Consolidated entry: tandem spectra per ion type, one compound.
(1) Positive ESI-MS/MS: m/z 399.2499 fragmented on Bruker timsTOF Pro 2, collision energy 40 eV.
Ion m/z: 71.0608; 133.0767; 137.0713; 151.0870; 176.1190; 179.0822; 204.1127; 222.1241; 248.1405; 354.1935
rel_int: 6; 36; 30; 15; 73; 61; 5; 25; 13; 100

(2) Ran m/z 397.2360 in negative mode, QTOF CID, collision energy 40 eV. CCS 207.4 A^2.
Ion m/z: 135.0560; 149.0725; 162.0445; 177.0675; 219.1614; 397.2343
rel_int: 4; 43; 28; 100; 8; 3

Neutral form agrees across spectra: 398.2426 from 399.2499 as [M+H]+, 398.2433 from 397.2360 as [M-H]-.
Formula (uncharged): C21H30N6O2. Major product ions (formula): from the [M-H]- precursor, 219.1614 C12H19N4-, 177.0675 C9H9N2O2-, 149.0725 C8H9N2O-, 135.0560 C7H7N2O-. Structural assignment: Cc1nc(C)c(CCC(=O)N2CCN(c3ccc(CN(C)C)cn3)CC2)c(=O)[nH]1.
